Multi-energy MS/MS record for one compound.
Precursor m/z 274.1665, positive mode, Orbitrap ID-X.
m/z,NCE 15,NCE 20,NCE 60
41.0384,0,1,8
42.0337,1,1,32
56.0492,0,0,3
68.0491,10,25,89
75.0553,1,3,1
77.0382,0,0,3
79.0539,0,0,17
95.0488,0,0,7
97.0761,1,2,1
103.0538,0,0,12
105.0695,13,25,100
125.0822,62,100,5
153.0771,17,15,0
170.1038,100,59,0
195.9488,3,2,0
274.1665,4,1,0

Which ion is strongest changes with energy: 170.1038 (C6H12N5O+) at the low end, 105.0695 (C8H9+) at the high end.
Adduct: [M+H]+
Fragments: 170.1038 C6H12N5O+; 153.0771 C6H9N4O+; 125.0822 C5H9N4+; 105.0695 C8H9+; 103.0538 C8H7+; 79.0539 C6H7+; 42.0337 C2H4N+
Formula: C14H19N5O
Smiles: CC(c1ccccc1)N(CC(N)=O)Cc1cn(C)nn1
